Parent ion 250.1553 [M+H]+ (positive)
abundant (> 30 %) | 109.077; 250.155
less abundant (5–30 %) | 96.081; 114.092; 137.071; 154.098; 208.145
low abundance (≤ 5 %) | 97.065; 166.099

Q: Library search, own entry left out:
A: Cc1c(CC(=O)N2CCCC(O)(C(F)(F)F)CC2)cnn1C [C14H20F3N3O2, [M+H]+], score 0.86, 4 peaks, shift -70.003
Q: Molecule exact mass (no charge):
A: 249.1477
Q: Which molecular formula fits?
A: C13H19N3O2
Q: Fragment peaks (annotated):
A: 208.145 C11H18N3O+; 154.098 C7H12N3O+; 137.071 C7H9N2O+; 114.092 C6H12NO+; 109.077 C6H9N2+; 97.065 C6H9O+; 96.081 C6H10N+
Q: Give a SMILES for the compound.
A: CC(C(=O)N1CCC2CC2(O)C1)c1cnn(C)c1
Q: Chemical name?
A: rac-1-[(1R,6R)-1-hydroxy-3-azabicyclo[4.1.0]heptan-3-yl]-2-(1-methyl-1H-pyrazol-4-yl)propan-1-one
Q: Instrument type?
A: Bruker timsTOF Pro 2
Q: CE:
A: 20 eV
Q: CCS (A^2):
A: 163.0
